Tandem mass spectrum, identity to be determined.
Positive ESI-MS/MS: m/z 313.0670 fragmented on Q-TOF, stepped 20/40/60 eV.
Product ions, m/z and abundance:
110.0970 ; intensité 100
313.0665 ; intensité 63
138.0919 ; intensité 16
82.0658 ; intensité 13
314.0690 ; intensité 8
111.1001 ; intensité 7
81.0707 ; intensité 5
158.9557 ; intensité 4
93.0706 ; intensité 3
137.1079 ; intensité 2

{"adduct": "[M+H]+", "formula": "C12H17BrN4O", "smiles": "O=C(NCc1[nH]ncc1Br)C12CCCC1NCC2", "name": "rac-(3aR,6aS)-N-[(4-bromo-1H-pyrazol-5-yl)methyl]-octahydrocyclopenta[b]pyrrole-3a-carboxamide"}
